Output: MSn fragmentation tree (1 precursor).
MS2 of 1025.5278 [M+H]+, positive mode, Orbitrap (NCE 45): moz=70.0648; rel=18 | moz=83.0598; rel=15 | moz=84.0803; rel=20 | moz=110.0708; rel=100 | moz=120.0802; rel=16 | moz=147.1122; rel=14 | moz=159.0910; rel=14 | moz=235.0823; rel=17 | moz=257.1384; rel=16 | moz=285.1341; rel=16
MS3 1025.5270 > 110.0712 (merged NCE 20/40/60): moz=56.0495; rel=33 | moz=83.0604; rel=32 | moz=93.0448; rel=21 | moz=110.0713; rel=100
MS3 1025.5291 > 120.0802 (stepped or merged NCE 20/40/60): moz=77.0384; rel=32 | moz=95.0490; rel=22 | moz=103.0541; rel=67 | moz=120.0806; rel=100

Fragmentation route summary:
C50H69N14O10+ -(C42H59N13O10)-> C8H10N+
Molecular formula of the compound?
C50H68N14O10
How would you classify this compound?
Organic acids and derivatives > Carboxylic acids and derivatives > Amino acids, peptides, and analogues
Exam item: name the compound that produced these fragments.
Bremelanotide
Resolved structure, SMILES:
C(c1c[nH]c2ccccc12)C1NC(=O)C(CCCN=C(N)N)NC(=O)C(Cc2ccccc2)NC(=O)C(Cc2cnc[nH]2)NC(=O)C(NC(=O)C(CCCC)NC(C)=O)CC(=O)NCCCCC(C(=O)O)NC1=O
